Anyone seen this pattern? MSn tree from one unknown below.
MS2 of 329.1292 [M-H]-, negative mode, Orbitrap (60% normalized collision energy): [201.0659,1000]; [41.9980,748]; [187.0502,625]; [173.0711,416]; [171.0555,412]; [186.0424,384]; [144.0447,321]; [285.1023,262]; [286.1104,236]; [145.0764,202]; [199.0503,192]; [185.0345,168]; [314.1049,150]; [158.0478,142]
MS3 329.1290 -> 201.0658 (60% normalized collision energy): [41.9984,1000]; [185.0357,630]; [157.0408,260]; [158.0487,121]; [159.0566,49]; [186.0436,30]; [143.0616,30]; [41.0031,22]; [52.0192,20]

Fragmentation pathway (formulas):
C21H17N2O2- -(C10H8)-> C11H9N2O2-
Formula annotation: C21H18N2O2. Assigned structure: CN1C(=O)CCc2cc(NC(=O)c3cccc4ccccc34)ccc21.
